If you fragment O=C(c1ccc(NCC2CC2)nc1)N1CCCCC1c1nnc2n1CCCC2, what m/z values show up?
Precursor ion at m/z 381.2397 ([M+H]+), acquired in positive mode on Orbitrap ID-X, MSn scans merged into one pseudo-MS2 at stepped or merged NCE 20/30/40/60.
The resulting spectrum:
55.054:34[C4H7+] 66.034:12[C4H4N+] 106.052:11[C6H6N2+] 121.040:33[C6H5N2O+] 124.087:9[C6H10N3+] 175.087:100[C10H11N2O+] 298.167:8[C16H20N5O+] 381.240:10[C21H29N6O+]
